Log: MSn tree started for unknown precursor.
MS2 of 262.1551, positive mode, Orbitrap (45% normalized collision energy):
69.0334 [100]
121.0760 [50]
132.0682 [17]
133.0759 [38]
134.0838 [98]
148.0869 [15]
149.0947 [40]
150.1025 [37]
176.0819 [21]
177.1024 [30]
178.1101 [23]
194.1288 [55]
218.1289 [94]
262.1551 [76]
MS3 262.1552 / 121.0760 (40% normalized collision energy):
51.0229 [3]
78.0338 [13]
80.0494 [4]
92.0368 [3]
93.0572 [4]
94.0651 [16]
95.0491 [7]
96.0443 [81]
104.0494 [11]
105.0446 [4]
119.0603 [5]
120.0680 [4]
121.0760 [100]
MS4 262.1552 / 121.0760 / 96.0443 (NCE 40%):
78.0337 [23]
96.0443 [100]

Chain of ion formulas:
C14H20N3O2+, minus C7H11NO2 gives C7H9N2+
adduct: [M+H]+
formula: C14H19N3O2
smiles: O=C(NCc1ccnc(N2CCOCC2)c1)C1CC1
